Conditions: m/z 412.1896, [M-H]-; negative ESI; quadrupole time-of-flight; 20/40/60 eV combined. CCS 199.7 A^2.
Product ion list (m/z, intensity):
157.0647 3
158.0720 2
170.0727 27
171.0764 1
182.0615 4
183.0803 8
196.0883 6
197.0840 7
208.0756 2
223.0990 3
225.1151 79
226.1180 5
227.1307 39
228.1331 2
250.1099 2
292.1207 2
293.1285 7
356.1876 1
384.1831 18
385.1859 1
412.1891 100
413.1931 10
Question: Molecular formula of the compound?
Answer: C23H23N7O
Question: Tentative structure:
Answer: O=C(c1cn(Cc2ccccc2)nn1)N1CCCC(c2n[nH]c(-c3ccccc3)n2)C1
